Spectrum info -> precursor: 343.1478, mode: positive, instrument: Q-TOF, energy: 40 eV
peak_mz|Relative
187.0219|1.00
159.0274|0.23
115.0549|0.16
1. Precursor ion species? [M+H]+
2. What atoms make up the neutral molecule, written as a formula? C19H22N2O2S
3. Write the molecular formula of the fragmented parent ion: C19H23N2O2S+
4. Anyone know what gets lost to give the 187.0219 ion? C8H16N2O
5. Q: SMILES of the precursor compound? CCNC(=O)C1CCN(C(=O)c2cscc2-c2ccccc2)CC1
6. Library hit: N-ethyl-1-(4-phenylthiophene-3-carbonyl)piperidine-4-carboxamide
